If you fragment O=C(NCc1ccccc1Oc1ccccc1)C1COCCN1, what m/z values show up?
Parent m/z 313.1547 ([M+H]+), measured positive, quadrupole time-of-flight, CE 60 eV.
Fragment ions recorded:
MZ = 77.039; rel_int = 59; ion = C6H5+
MZ = 86.061; rel_int = 79; ion = C4H8NO+
MZ = 115.055; rel_int = 45
MZ = 127.055; rel_int = 35
MZ = 128.062; rel_int = 33
MZ = 129.070; rel_int = 36
MZ = 141.070; rel_int = 9; ion = C11H9+
MZ = 152.062; rel_int = 26; ion = C12H8+
MZ = 153.070; rel_int = 86; ion = C12H9+
MZ = 154.078; rel_int = 51; ion = C12H10+
MZ = 155.086; rel_int = 87; ion = C12H11+
MZ = 164.063; rel_int = 8; ion = C13H8+
MZ = 165.070; rel_int = 100; ion = C13H9+
MZ = 168.057; rel_int = 22; ion = C12H8O+
MZ = 181.065; rel_int = 33; ion = C13H9O+
MZ = 183.081; rel_int = 13; ion = C13H11O+
CCS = 169.2
